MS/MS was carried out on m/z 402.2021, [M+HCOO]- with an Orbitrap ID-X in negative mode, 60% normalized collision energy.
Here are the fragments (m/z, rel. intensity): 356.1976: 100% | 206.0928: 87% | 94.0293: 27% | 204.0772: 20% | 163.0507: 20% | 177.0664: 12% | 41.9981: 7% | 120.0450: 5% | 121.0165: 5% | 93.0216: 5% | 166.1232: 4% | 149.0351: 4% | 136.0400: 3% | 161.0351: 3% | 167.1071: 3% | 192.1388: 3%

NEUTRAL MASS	357.2052
PRECURSOR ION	C21H28N3O5-
FRAGMENTS	356.1976 C20H26N3O3-, 206.0928 C10H12N3O2-, 204.0772 C10H10N3O2-, 163.0507 C8H7N2O2-, 94.0293 C5H4NO-
FORMULA	C20H27N3O3
SMILES	O=C(c1ccc(=O)[nH]c1)N1CCN(C(=O)C2CC2C2CCCCC2)CC1
